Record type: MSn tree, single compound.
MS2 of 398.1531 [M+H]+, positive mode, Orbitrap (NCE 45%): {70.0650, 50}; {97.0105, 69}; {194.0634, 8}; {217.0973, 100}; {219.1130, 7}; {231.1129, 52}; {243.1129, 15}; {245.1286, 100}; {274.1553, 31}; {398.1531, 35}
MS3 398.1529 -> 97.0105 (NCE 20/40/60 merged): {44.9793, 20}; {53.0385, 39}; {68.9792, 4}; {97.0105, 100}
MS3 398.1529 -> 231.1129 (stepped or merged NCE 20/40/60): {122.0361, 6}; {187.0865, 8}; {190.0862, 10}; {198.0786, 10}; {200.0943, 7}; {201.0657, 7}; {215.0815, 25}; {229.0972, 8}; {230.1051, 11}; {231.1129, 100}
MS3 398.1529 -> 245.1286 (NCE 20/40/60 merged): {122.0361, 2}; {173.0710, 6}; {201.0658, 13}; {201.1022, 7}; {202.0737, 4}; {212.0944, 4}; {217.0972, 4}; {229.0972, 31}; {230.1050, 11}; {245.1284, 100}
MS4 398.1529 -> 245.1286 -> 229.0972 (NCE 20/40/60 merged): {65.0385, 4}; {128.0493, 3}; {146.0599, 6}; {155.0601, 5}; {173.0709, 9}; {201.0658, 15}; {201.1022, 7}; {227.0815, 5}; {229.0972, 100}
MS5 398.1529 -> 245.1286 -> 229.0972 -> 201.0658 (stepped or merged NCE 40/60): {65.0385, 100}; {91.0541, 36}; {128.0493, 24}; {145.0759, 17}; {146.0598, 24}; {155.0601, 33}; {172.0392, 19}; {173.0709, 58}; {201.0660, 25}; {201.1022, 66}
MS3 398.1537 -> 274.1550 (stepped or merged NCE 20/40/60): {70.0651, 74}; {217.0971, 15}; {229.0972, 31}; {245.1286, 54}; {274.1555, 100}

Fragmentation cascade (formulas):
C21H24N3O3S+ -(C16H19N3O3)-> C5H5S+
C21H24N3O3S+ -(C8H9NOS)-> C13H15N2O2+
C21H24N3O3S+ -(C7H7NOS)-> C14H17N2O2+ -(CH4)-> C13H13N2O2+ -(C2H4)-> C11H9N2O2+
C21H24N3O3S+ -(C6H4OS)-> C15H20N3O2+
1. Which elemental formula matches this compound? C21H23N3O3S
2. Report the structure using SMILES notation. COc1ccc(-c2cc3n(n2)CCCN(C(=O)Cc2cccs2)C3)cc1OC
